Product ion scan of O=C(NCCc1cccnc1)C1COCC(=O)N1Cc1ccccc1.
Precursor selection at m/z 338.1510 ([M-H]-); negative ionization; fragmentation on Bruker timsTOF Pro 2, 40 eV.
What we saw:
dominant: 132.082 | intermediate: 77.041, 92.050 | minor: 104.053, 91.055, 190.089
Ion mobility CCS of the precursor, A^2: 183.0
